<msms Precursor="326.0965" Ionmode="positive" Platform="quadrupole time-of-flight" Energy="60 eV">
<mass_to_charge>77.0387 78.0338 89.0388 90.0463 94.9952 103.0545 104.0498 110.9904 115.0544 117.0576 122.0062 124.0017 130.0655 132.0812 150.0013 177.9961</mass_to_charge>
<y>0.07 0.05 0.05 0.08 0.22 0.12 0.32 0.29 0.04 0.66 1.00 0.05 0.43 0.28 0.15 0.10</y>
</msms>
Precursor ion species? [M+H]+. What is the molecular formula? C17H15N3O2S. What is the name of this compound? N-{[1-(pyridin-4-yl)cyclopropyl]methyl}-5-(thiophen-2-yl)-1,3-oxazole-4-carboxamide. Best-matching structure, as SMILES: O=C(NCC1(c2ccncc2)CC1)c1ncoc1-c1cccs1.
